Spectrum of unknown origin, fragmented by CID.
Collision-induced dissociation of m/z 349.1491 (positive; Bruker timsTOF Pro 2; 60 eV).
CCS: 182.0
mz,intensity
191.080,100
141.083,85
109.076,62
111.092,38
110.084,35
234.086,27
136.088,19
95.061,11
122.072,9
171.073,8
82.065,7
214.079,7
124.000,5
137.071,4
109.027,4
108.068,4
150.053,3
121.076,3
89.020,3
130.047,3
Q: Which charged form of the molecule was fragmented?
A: [M+H]+
Q: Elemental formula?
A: C14H19F3N4O3
Q: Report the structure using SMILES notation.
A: Cc1nn(C)c(C)c1C(NC(=O)NC1CC(C(=O)O)C1)C(F)(F)F
